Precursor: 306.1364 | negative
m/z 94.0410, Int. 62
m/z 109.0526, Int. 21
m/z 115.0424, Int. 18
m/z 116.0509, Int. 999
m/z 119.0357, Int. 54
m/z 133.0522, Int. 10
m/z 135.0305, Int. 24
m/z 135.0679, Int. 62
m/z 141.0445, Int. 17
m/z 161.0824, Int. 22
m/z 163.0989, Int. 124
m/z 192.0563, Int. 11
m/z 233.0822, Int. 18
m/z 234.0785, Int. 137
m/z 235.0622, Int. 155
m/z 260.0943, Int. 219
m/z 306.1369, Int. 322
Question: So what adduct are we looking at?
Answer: [M-H]-
Question: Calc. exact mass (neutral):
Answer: 307.1433
Question: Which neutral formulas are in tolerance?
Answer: C11H22ClF4N3 (-0.5 ppm), C17H17N5O (+1.2 ppm), C17H25NS2 (+2.7 ppm), C12H17F4N5 (+5.4 ppm), C10H22N5O4P (+8.9 ppm); 25 CHNOPSFCl formulas within 10 ppm
Question: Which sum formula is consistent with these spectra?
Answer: C17H17N5O
Question: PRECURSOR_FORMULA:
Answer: C17H16N5O-
Question: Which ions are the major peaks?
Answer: 260.0943 C15H10N5-; 235.0622 C13H7N4O-; 234.0785 C13H8N5-; 163.0989 C8H11N4-; 135.0679 C6H7N4-; 119.0357 C5H3N4-; 116.0509 C8H6N-; 94.0410 C4H4N3-
Question: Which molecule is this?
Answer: N-[4-(pyrrolidin-1-yl)pyrimidin-5-yl]-1H-indole-7-carboxamide
Question: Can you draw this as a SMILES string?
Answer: O=C(Nc1cncnc1N1CCCC1)c1cccc2cc[nH]c12
Question: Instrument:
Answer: Bruker timsTOF Pro 2
Question: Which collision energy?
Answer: 40 eV
Question: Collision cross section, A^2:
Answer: 172.4
